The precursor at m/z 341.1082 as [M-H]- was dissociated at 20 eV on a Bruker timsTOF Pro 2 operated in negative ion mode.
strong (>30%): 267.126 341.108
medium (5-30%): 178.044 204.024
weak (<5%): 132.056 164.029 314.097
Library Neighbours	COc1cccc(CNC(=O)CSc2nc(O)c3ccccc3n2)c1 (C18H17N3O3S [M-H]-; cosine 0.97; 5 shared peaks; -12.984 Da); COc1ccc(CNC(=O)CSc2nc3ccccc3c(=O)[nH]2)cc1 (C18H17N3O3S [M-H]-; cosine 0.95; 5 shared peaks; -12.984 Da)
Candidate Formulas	C17H18N4O2S (+1.3 ppm), C12H22O11 (-2.1 ppm), C22H15FN2O (-4.0 ppm); 77 CHNOPSFCl formulas within 10 ppm
Formula	C17H18N4O2S
Fragments	204.024 C9H6N3OS-; 178.044 C8H8N3S-; 132.056 C7H6N3-
Smiles	COc1ccc(CNC(=O)CSc2nnc(C)c(C)c2C#N)cc1
Name	2-[(4-cyano-5,6-dimethylpyridazin-3-yl)sulfanyl]-N-[(4-methoxyphenyl)methyl]acetamide
